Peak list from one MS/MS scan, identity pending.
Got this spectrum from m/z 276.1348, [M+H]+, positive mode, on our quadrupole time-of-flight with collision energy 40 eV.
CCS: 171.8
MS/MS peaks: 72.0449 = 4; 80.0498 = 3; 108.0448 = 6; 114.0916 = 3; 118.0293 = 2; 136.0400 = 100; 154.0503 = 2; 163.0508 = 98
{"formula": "C14H17N3O3", "smiles": "CC(C)NC(=O)CCOC(=O)c1ccn2cncc2c1"}
